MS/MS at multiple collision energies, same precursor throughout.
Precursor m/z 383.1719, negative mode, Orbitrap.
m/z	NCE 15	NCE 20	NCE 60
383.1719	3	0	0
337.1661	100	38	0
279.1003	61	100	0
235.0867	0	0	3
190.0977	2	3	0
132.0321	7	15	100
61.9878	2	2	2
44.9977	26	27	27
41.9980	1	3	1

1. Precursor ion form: [M+HCOO]-
2. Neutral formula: C19H22N4O2
3. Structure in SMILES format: CN(C)Cc1noc2ccc(NC(=O)NCCc3ccccc3)cc12
